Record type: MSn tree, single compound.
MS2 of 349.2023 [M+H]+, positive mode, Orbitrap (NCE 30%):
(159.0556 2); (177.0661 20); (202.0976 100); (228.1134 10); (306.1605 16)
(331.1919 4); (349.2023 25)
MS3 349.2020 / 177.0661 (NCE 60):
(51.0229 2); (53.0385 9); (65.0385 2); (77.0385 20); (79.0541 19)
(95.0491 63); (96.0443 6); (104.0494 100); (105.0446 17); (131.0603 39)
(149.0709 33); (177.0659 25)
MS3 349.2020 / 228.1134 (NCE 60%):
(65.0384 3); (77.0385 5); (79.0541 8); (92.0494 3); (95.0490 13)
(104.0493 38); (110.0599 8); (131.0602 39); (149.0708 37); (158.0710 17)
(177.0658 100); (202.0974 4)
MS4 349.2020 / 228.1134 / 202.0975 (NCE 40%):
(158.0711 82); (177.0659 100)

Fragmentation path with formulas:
C21H25N4O+, minus C8H11N gives C13H14N3O+, minus C2H2 gives C11H12N3O+
Formula	C21H24N4O
Smiles	Cc1ccn2cc(C(=O)N3CCN(c4cccc(C)c4C)CC3)nc2c1
